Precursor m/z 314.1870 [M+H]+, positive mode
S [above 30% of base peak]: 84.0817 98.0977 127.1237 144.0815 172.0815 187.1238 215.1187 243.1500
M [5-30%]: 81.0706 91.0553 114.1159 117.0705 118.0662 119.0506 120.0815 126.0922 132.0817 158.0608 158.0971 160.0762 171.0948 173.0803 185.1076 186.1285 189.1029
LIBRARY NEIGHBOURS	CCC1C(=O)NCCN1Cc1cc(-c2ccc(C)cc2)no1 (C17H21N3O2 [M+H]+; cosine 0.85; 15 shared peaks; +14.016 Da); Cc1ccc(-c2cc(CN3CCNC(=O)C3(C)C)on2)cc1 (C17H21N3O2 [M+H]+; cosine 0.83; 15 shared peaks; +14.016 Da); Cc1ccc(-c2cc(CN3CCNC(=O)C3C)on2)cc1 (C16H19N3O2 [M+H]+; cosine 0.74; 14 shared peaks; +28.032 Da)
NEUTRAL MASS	313.1790
CANDIDATE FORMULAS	C13H26F3N3S (-0.7 ppm), C18H23N3O2 (+2.2 ppm), C8H21F2N9O2 (+3.5 ppm), C12H28ClN3O4 (+9.2 ppm), C11H28N3O5P (+9.8 ppm); 25 CHNOPSFCl formulas within 10 ppm
FORMULA	C18H23N3O2
PRECURSOR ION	C18H24N3O2+
SMILES	Cc1ccc(-c2cc(CN3CCNC(=O)C3C(C)C)on2)cc1
NAME	4-{[3-(4-methylphenyl)-1,2-oxazol-5-yl]methyl}-3-(propan-2-yl)piperazin-2-one
INSTRUMENT	Bruker timsTOF Pro 2
COLLISION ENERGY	40 eV
CCS	183.6
